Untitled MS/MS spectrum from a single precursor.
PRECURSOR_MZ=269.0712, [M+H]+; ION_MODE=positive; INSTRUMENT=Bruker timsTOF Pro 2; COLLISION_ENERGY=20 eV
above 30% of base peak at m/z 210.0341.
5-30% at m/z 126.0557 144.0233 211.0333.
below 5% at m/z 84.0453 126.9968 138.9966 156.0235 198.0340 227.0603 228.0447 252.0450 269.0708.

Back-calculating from [M+H]+, 269.0712 - 1.0073 yields a neutral mass of 268.0639 Da.
Candidates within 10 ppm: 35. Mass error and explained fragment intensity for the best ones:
C7H13FN4O4S -0.9 ppm, 98%
C8H17N2O4PS -2.8 ppm, 98%
C10H12N4O3S +3.4 ppm, 100%
Equal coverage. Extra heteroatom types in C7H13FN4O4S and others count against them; C10H12N4O3S stands (+3.4 ppm, RDBE 7).
Main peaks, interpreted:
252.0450 C10H10N3O3S+, loss of ammonia (H3N)
210.0341 C8H8N3O2S+, loss of C2H5NO
144.0233 C4H6N3OS+, loss of C6H7NO2
126.9968 C4H3N2OS+, loss of C6H10N2O2
126.0557 C6H8NO2+, loss of C4H5N3OS
84.0453 C4H6NO+, loss of C6H7N3O2S
These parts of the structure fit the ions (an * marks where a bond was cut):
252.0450 *C(=O)c1csc(NC(=O)C2CN(C(C)=O)C2)n1
144.0233 *Nc1nc(C(N)=O)cs1
126.9968 *c1nc(C(N)=O)cs1
126.0557 *C(=O)C1CN(C(C)=O)C1
Assigned: 2-(1-acetylazetidine-3-amido)-1,3-thiazole-4-carboxamide / C10H12N4O3S / CC(=O)N1CC(C(=O)Nc2nc(C(N)=O)cs2)C1
